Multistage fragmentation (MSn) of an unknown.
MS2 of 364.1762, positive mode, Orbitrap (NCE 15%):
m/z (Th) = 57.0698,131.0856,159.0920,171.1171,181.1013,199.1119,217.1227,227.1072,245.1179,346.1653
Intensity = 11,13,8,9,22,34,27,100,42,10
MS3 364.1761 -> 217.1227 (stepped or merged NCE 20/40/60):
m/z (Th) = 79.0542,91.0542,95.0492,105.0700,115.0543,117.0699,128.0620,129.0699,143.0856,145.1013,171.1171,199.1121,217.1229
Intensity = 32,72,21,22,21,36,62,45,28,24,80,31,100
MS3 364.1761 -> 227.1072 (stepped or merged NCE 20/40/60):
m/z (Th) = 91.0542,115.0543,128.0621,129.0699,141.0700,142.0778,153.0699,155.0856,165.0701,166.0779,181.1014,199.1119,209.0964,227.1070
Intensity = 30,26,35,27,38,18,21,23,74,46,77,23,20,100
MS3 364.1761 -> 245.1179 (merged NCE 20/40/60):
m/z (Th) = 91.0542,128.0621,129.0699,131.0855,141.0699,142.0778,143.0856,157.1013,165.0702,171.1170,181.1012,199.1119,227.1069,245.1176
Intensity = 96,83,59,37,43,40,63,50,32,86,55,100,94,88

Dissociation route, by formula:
C19H26NO6+ -(C5H9NO4)-> C14H17O2+
C19H26NO6+ -(C4H11NO4)-> C15H15O2+
C19H26NO6+ -(C4H9NO3)-> C15H17O3+
Adduct	[M+NH4]+
Formula	C19H22O6
Smiles	C1(=C)C(O)CC2C(=C)CC(OC(=O)C(=C)CO)C3C(=C)C(=O)OC3C12
Name	Cynaropicrin
Main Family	Asteraceae
